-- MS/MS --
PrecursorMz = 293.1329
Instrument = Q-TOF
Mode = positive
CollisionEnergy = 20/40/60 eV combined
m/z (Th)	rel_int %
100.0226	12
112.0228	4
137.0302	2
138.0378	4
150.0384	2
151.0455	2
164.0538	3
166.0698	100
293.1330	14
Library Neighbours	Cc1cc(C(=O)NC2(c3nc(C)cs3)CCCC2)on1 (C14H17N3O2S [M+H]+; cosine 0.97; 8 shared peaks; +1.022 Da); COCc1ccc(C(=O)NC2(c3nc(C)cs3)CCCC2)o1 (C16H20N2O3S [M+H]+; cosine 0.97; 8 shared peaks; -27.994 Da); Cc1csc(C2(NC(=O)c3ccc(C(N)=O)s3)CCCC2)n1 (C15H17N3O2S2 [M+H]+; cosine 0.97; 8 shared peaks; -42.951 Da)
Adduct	[M+H]+
Neutral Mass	292.1245
Formula	C15H20N2O2S
Rdbe	7
Smiles	Cc1csc(C2(NC(=O)C34COCC3C4)CCCC2)n1
Name	rac-(1R,5R)-N-[1-(4-methyl-1,3-thiazol-2-yl)cyclopentyl]-3-oxabicyclo[3.1.0]hexane-1-carboxamide
